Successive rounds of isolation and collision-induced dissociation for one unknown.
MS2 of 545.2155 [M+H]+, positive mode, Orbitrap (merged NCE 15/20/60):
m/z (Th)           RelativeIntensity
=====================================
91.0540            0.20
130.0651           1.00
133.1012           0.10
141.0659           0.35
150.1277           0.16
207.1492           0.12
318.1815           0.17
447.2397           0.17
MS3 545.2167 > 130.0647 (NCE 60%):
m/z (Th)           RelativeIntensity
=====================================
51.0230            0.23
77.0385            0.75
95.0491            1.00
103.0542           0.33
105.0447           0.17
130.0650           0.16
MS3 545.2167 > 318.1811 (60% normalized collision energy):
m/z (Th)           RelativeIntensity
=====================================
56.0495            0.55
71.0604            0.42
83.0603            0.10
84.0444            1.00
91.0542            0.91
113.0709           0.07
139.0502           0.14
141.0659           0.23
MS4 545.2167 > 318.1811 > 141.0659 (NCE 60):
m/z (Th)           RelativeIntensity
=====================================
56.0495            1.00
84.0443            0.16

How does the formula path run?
C26H34N4O7P+ -(C17H26N3O7P)-> C9H8N+
C26H34N4O7P+ -(C9H10NO4P)-> C17H24N3O3+ -(C11H15NO)-> C6H9N2O2+
1. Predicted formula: C26H33N4O7P
2. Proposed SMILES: O=C(CNC(=O)C(COP(=O)(O)O)NC(=O)CCc1c[nH]c2ccccc12)NCCCCc1ccccc1
3. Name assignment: BRCA1-IN-2
